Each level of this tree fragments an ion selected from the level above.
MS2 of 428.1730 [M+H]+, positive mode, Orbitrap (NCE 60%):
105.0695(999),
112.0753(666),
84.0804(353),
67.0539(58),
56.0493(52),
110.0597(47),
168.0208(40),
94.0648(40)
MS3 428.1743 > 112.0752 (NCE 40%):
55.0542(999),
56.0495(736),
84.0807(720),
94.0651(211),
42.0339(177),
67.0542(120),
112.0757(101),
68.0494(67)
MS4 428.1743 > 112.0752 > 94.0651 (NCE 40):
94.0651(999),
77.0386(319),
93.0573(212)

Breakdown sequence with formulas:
C23H27ClN3O3+ -(C17H17ClN2O2)-> C6H10NO+ -(H2O)-> C6H8N+
FORMULA: C23H26ClN3O3
SMILES: CC(NC(=O)C1CCN(C(=O)N2CCOc3ccc(Cl)cc32)CC1)c1ccccc1
NAME: 1-(6-CHLORO-3,4-DIHYDRO-2H-1,4-BENZOXAZINE-4-CARBONYL)-N-(1-PHENYLETHYL)PIPERIDINE-4-CARBOXAMIDE
